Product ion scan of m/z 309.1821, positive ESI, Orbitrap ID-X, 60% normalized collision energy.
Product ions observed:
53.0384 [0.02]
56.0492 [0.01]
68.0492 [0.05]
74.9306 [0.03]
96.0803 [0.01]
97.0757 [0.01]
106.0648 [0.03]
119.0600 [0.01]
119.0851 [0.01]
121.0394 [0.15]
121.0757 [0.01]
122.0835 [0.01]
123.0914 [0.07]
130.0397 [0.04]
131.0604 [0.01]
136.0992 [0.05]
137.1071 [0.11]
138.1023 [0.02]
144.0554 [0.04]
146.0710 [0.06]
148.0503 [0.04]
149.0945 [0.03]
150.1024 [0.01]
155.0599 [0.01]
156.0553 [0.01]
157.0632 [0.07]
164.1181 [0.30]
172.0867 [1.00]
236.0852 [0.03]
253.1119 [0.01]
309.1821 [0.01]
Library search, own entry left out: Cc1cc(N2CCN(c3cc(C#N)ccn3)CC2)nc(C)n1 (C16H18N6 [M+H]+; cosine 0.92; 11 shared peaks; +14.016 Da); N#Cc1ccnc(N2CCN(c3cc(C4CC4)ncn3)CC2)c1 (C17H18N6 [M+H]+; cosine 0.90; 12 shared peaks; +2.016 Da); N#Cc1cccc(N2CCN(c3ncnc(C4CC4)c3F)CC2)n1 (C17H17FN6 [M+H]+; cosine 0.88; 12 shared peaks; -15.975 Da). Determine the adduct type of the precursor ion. [M+H]+. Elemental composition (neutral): C17H20N6. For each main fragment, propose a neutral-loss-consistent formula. 172.0867 C10H10N3+, 164.1181 C9H14N3+, 157.0632 C9H7N3+, 146.0710 C8H8N3+, 136.0992 C8H12N2+, 130.0397 C7H4N3+, 123.0914 C7H11N2+, 68.0492 C4H6N+. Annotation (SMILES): CCc1cc(N2CCN(c3cc(C#N)ccn3)CC2)nc(C)n1. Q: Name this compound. 2-[4-(6-ethyl-2-methylpyrimidin-4-yl)piperazin-1-yl]pyridine-4-carbonitrile.
